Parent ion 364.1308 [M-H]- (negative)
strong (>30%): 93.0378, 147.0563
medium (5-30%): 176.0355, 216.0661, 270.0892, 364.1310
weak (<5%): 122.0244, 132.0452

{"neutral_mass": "365.1376", "candidate_formulas": "C12H21ClFN7O3 (+0.6 ppm), C20H19N3O4 (+1.4 ppm), C12H23F4N3O3S (-4.2 ppm), C10H20ClF4N7O (+7.3 ppm); 90 CHNOPSFCl formulas within 10 ppm", "formula": "C20H19N3O4", "precursor_ion": "C20H18N3O4-", "smiles": "O=C(CCNC(=O)c1occc1COc1ccccc1)Nc1ccccn1", "instrument": "Bruker timsTOF Pro 2", "collision_energy": "20/40/60 eV combined", "ccs": "188.0"}
